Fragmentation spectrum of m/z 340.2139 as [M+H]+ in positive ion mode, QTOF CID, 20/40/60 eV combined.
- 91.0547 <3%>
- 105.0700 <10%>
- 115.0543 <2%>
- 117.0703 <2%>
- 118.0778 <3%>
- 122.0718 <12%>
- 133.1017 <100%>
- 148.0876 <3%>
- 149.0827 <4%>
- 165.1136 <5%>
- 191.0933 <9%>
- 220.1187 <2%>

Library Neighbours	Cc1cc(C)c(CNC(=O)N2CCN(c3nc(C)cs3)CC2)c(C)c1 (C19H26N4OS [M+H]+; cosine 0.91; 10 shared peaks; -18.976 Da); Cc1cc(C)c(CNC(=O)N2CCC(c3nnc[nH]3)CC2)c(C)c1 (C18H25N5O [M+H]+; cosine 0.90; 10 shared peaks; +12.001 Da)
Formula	C19H25N5O
Fragments	191.0933 C9H11N4O+, 165.1136 C8H13N4+, 133.1017 C10H13+, 122.0718 C6H8N3+, 105.0700 C8H9+
Name	4-(pyrimidin-2-yl)-N-[(2,4,6-trimethylphenyl)methyl]piperazine-1-carboxamide
Smiles	Cc1cc(C)c(CNC(=O)N2CCN(c3ncccn3)CC2)c(C)c1
